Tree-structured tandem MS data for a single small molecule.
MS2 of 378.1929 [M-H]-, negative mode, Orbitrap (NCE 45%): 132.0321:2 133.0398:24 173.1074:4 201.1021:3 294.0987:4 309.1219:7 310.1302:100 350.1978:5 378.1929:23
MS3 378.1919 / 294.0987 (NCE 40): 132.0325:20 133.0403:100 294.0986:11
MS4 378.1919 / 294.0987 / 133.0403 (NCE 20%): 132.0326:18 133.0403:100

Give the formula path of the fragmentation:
C21H24N5O2-, minus C6H12 gives C15H12N5O2-, minus C8H7N3O gives C7H5N2O-
{"formula": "C21H25N5O2", "smiles": "CN(C)c1cc(CNC(=O)c2ccc3c(c2)[nH]c(=O)n3C2CCCC2)ccn1"}
